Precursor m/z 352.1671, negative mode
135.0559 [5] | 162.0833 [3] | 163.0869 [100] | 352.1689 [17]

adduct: [M-H]-
formula: C20H23N3O3
groups: amide, benzene ring, pyrrolidine
smiles: O=C(NC1CCCOc2ccccc21)c1c[nH]c(C(=O)N2CCCC2)c1
name: 5-(pyrrolidine-1-carbonyl)-N-(2,3,4,5-tetrahydro-1-benzoxepin-5-yl)-1H-pyrrole-3-carboxamide
instrument: Bruker timsTOF Pro 2
collision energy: 40 eV
ccs: 200.2
